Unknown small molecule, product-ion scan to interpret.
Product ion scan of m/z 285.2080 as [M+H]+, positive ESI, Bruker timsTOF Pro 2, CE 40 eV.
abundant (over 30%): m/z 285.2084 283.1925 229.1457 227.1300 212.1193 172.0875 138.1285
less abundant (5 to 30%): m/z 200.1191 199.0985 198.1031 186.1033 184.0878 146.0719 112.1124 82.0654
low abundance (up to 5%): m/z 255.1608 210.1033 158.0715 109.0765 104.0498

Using [M+H]+, the arithmetic 285.2080 - 1.0073 gives 284.2007 Da for M.
Accurate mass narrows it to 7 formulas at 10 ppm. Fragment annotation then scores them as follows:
C17H24N4 +2.2 ppm, 99%
C7H22F2N10 +3.6 ppm, 82%
C16H29ClN2 -4.2 ppm, 12%
C16H28O4 +6.9 ppm, 17%
Under C17H24N4, m/z 138.1285 reads as C9H16N+; under C7H22F2N10 it has no valid formula.
Going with C17H24N4 here - most fragments fit it, +2.2 ppm off, RDBE 8.
Working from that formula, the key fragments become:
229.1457 C13H17N4+, loss of butene (C4H8)
227.1300 C13H15N4+, loss of C4H10
212.1193 C13H14N3+, loss of C4H11N
186.1033 C11H12N3+, loss of C6H13N
172.0875 C10H10N3+, loss of C7H15N
146.0719 C8H8N3+, loss of C9H17N
138.1285 C9H16N+, loss of C8H9N3
All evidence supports C17H24N4 with the connectivity CC(C)CN1CCC(c2nc(-c3ccccc3)n[nH]2)CC1.
